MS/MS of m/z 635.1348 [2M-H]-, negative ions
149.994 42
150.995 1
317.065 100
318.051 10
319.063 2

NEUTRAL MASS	318.0711
FORMULA	C10H12F2N6O2S
FRAGMENTS	149.994 C3H2F2N3S-
SMILES	Cc1noc(C(C)(C)NC(=O)Nc2nnc(C(F)F)s2)n1
INSTRUMENT	Bruker timsTOF Pro 2
COLLISION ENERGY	stepped 20/40/60 eV
CCS	247.8
